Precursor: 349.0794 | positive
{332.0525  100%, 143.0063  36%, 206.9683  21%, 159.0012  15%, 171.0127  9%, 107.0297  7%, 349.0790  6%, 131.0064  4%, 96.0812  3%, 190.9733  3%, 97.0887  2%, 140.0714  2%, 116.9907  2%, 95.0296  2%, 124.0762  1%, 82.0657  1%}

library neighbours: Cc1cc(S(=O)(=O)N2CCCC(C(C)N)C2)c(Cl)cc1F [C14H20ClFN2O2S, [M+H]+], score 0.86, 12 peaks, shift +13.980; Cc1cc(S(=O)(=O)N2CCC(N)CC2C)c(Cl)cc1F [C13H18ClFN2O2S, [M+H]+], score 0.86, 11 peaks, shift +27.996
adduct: [M+H]+
formula: C14H18ClFN2O3S
smiles: Cc1cc(S(=O)(=O)N2CCCC(CC(N)=O)C2)c(Cl)cc1F
instrument: Bruker timsTOF Pro 2
collision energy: 20/40/60 eV combined
ccs: 171.8
